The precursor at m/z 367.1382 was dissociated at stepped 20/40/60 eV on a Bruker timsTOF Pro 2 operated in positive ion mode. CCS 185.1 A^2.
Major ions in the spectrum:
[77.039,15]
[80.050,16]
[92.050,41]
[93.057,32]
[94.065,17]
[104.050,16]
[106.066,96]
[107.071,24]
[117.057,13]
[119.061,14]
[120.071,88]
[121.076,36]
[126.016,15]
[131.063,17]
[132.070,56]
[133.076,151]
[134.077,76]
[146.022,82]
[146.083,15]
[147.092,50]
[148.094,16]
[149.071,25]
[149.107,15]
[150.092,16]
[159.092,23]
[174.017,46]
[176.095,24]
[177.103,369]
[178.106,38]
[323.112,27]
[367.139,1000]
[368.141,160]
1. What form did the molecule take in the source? [M+H]+
2. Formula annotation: C17H17F3N4O2
3. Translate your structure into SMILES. O=C(NCc1cccc(N2CCOCC2)n1)c1cncc(C(F)(F)F)c1
